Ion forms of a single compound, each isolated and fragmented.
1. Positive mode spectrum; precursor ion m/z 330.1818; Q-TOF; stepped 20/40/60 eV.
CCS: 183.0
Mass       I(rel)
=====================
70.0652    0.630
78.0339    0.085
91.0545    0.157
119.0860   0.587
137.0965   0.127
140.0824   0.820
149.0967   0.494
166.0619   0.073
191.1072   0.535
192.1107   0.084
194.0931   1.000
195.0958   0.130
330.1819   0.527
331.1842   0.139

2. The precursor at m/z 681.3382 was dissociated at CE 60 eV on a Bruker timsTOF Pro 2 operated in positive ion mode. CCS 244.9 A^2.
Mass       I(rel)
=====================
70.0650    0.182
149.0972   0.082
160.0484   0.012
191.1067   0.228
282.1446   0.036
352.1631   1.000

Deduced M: 329.1745 from 330.1818 as [M+H]+, 329.1745 from 681.3382 as [2M+Na]+.
1. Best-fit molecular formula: C18H23N3O3
2. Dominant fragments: from the [M+H]+ precursor, 194.0931 C9H12N3O2+; 191.1072 C12H15O2+; 140.0824 C6H10N3O+; 119.0860 C9H11+; 70.0652 C4H8N+
3. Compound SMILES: c1(C)cc(C)cc(OCCC(=O)N2CCCC2c2ncon2)c1C
